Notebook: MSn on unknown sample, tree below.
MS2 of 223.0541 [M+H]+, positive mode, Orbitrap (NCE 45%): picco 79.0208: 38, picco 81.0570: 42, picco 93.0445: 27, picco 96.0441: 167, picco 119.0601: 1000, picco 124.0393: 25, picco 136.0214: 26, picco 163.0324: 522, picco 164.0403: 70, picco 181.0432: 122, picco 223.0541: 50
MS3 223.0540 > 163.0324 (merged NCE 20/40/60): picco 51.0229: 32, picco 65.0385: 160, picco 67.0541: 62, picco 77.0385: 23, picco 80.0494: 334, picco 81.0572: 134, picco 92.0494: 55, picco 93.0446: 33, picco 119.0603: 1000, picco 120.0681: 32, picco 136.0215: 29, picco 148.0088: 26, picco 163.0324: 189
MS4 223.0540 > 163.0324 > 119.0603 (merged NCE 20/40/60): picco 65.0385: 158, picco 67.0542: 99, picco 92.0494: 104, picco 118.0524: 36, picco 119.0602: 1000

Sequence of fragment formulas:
C10H11N2O2S+ -(C2H4O2)-> C8H7N2S+ -(CS)-> C7H7N2+
FORMULA	C10H10N2O2S
SMILES	Cc1cc(C)c2c(N)c(C(=O)O)sc2n1
